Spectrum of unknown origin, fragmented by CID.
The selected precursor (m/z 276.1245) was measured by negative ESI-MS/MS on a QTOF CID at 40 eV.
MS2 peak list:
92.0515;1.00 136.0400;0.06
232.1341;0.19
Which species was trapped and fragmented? [M-H]-
Calculate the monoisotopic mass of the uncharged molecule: 277.1314
Report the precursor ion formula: C15H18NO4-
Main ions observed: 232.1341 C14H18NO2-; 136.0400 C7H6NO2-; 92.0515 C6H6N-
Interpret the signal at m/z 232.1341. C14H18NO2-
Which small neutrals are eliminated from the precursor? CO2 (carbon dioxide) to 232.1341
Neutral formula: C15H19NO4
Degree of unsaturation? 7
functional_groups: carboxylic acid, amide, benzene ring
Structure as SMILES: O=C(CCC1CCOCC1)Nc1ccc(C(=O)O)cc1
Assigned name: 4-[3-(oxan-4-yl)propanamido]benzoic acid
